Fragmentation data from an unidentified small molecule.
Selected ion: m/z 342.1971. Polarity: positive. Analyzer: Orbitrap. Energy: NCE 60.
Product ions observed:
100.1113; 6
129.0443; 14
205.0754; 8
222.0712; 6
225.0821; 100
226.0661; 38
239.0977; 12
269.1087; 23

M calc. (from [M+H]+): 342.1971 - 1.0073 = 341.1898 Da
The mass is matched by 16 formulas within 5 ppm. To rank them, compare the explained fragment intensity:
C20H24FN3O -1.5 ppm, 90%
C13H32N3O3PS -1.1 ppm, 87%
C14H32ClN3O2S -1.6 ppm, 87%
C10H22F3N9O -0.3 ppm, 72%
C13H21F2N9 +3.0 ppm, 68%
With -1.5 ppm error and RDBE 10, C20H24FN3O fits the fragments better than the alternatives.
Fragment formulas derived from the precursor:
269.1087 C16H14FN2O+, loss of diethylamine (C4H11N)
239.0977 C15H12FN2+, loss of C5H13NO
226.0661 C14H9FNO+, loss of C6H16N2
225.0821 C14H10FN2+, loss of C6H15NO
222.0712 C15H9FN+, loss of C5H16N2O
205.0754 C14H9N2+, loss of C6H16FNO
129.0443 C8H5N2+, loss of C12H20FNO
Identified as CCN(CC)CCN1C(=O)c2ccccc2NC1c1cccc(F)c1 (molecular formula C20H24FN3O).
